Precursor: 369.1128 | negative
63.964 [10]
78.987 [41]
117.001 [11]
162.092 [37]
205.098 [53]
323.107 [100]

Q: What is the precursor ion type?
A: [M+HCOO]-
Q: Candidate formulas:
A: C15H20N2O4S (+0.7 ppm), C18H17ClN4 (+1.3 ppm), C17H22Cl2N2 (-4.3 ppm), C10H20F4N2O3S (+4.7 ppm); 61 CHNOPSFCl formulas within 10 ppm
Q: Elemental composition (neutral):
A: C15H20N2O4S
Q: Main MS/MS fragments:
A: 323.107 C15H19N2O4S-; 205.098 C11H13N2O2-; 78.987 CH3O2S-
Q: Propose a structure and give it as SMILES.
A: C=CCOc1ccccc1CNC(=O)NC1CCS(=O)(=O)C1
Q: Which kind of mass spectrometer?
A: Bruker timsTOF Pro 2
Q: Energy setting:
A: 20/40/60 eV combined
Q: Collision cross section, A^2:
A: 187.7
